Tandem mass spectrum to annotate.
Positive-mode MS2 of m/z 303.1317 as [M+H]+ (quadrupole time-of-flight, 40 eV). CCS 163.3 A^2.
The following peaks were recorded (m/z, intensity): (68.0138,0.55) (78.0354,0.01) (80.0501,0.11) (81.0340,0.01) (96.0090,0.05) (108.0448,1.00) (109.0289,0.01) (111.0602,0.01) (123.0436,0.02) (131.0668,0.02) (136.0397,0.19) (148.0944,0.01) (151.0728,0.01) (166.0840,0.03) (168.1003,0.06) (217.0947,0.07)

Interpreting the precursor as [M+H]+ gives M = 303.1317 - 1.0073, i.e. 302.1244 Da.
Elemental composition C14H17F3N2O2 (+0.7 ppm, RDBE 6), picked from 37 formulas within 10 ppm.
Sub-formulas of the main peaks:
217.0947 C10H12F3N2+, loss of C4H6O2
168.1003 C7H13F3N+, loss of C7H5NO2
136.0397 C7H6NO2+, loss of C7H12F3N
108.0448 C6H6NO+, loss of C8H12F3NO
96.0090 C4H2NO2+, loss of C10H16F3N
Parts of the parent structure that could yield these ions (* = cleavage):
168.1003 *N1CCCC(CC(F)(F)F)C1
136.0397 *C(=O)c1conc1C1CC1
108.0448 *c1conc1C1CC1
96.0090 *C(=O)c1conc1*
All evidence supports C14H17F3N2O2 with the connectivity C(C1CCCN(C(=O)c2conc2C2CC2)C1)C(F)(F)F.
